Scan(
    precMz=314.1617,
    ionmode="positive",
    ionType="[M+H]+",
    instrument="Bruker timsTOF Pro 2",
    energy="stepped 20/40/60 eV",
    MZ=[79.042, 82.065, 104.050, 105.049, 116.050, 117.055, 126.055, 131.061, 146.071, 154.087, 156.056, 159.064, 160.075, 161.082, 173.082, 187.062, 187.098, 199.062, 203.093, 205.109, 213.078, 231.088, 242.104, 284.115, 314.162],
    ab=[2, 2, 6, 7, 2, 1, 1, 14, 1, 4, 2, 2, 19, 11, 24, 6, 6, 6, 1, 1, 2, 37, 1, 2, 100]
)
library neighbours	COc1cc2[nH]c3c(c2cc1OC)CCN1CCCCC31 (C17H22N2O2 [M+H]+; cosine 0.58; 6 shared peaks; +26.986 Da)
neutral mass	313.1539
candidate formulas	C13H28FNO2S2 (-0.4 ppm), C16H19N5O2 (+1.8 ppm), C11H20ClN9 (+4.5 ppm), C15H23NO6 (+6.0 ppm); 28 CHNOPSFCl formulas within 10 ppm
formula	C16H19N5O2
fragments	231.088 C11H11N4O2+; 173.082 C9H9N4+; 161.082 C8H9N4+
groups	amide; alcohol; nitrile; pyridine; pyrazole
name	2-cyano-N-[1-(2-hydroxyethyl)-3-(pyridin-3-yl)-1H-pyrazol-5-yl]-2-methylbutanamide
smiles	CCC(C)(C#N)C(=O)Nc1cc(-c2cccnc2)nn1CCO
